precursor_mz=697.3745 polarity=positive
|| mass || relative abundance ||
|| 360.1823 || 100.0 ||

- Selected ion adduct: [2M+Na]+
- Molecular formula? C18H28ClN3O
- formula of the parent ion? C36H56Cl2N6NaO2+
- Which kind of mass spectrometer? Bruker timsTOF Pro 2
- Which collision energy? 40 eV
